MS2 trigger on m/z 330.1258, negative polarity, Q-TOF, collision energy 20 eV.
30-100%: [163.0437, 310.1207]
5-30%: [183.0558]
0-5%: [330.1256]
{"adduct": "[M-H]-", "neutral_mass": "331.1332", "formula": "C17H18FN3O3", "smiles": "c1(OCc2nnc(C3CCCOC3)o2)ccc2[nH]c(C)cc2c1F"}
